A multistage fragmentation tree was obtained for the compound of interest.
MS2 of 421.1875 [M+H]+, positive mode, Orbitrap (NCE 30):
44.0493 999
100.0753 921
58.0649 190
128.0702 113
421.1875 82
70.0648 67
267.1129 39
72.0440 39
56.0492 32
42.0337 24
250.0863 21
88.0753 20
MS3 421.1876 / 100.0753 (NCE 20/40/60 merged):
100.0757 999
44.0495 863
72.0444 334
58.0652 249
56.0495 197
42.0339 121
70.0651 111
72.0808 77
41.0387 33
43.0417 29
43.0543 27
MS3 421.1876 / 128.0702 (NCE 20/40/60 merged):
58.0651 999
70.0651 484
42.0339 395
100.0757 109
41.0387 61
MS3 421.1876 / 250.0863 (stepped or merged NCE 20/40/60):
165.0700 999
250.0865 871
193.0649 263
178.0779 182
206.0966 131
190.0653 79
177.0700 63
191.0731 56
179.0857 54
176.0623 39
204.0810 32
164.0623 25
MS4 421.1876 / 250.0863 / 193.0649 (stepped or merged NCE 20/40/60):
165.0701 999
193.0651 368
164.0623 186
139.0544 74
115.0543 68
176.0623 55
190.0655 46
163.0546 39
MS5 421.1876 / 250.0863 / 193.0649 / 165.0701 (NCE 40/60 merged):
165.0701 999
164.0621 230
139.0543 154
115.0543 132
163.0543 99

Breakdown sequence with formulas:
C23H25N4O4+, minus C18H15N3O3 gives C5H10NO+
C23H25N4O4+, minus C17H15N3O2 gives C6H10NO2+
C23H25N4O4+, minus C7H13N3O2 gives C16H12NO2+, minus C2H3NO gives C14H9O+, minus CO gives C13H9+
formula: C23H24N4O4
smiles: Cn1c(=O)oc2ccc(-c3ccc(CC(C#N)NC(=O)C4CNCCCO4)cc3)cc21
name: brensocatib
